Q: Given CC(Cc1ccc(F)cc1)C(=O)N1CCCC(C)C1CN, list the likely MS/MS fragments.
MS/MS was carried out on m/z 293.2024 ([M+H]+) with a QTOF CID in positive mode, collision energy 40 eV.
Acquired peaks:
# M/Z Relative Ion
1 83.0862 0.06 C6H11+
2 95.0863 0.13 C7H11+
3 96.0831 0.03 C6H10N+
4 109.0454 1.00 C7H6F+
5 111.1049 0.04 C7H13N+
6 112.1128 0.35 C7H14N+
7 124.1127 0.02 C8H14N+
8 137.0769 0.19 C9H10F+
9 139.1362 0.03 C9H17N+
10 166.1231 0.05 C10H16NO+
11 167.1309 0.12 C10H17NO+
12 276.1771 0.24 C17H23FNO+
